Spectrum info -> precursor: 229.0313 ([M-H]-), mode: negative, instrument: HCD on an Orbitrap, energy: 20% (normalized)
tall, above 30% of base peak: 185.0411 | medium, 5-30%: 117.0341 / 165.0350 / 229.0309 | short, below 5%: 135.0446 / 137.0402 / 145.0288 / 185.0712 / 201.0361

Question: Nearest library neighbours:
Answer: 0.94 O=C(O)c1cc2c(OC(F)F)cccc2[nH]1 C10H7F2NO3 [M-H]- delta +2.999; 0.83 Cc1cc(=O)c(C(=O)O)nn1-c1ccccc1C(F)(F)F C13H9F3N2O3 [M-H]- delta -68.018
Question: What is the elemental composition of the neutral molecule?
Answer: C10H8F2O4
Question: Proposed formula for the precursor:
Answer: C10H7F2O4-
Question: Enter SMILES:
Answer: O=C(O)C1Cc2ccc(OC(F)F)cc2O1
